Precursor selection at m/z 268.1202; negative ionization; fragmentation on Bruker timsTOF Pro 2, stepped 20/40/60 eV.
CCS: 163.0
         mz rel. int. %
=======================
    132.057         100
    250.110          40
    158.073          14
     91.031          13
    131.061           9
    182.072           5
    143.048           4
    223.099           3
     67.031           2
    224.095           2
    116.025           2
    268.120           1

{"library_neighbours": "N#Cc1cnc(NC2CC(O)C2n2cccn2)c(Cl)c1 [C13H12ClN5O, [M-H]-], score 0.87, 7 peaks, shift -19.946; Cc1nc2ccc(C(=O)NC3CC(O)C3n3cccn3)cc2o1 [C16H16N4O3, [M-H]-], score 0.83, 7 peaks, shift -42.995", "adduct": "[M-H]-", "candidate_formulas": "C14H15N5O (-0.7 ppm), C14H23NS2 (+1.1 ppm), C6H17ClFN9 (-1.8 ppm), C13H20ClN3O (-7.5 ppm), C14H20FNOS (+9.3 ppm); 16 CHNOPSFCl formulas within 10 ppm", "formula": "C14H15N5O", "smiles": "Cc1nc(NC2CC(O)C2n2cccn2)ccc1C#N", "name": "6-{[(1S,2R,3R)-3-hydroxy-2-(1H-pyrazol-1-yl)cyclobutyl]amino}-2-methylpyridine-3-carbonitrile"}
